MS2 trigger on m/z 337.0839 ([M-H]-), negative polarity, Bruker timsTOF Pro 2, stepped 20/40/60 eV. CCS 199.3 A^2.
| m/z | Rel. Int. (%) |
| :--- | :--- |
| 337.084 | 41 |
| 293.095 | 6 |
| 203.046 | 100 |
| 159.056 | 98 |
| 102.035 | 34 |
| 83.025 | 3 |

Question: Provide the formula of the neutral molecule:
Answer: C18H14N2O5
Question: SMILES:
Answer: Cc1nnc(-c2ccc(C(=O)OCc3ccc(C(=O)O)cc3)cc2)o1
Question: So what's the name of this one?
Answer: 4-{[4-(5-methyl-1,3,4-oxadiazol-2-yl)benzoyloxy]methyl}benzoic acid
